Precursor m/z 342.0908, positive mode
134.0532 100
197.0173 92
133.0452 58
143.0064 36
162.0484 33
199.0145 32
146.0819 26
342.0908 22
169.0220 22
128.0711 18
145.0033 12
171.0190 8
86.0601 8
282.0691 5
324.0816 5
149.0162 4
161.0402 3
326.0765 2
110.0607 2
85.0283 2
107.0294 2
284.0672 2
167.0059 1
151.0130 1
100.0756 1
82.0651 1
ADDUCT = [M+H]+
FORMULA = C16H17ClFNO4
GROUPS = carboxylic acid, amide, benzene ring, morpholine, aryl fluoride, aryl chloride
SMILES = O=C(O)CC1CN(C(=O)C2CC2c2c(F)cccc2Cl)CCO1
NAME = 2-{4-[2-(2-chloro-6-fluorophenyl)cyclopropanecarbonyl]morpholin-2-yl}acetic acid
INSTRUMENT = Bruker timsTOF Pro 2
COLLISION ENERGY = stepped 20/40/60 eV
CCS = 172.1
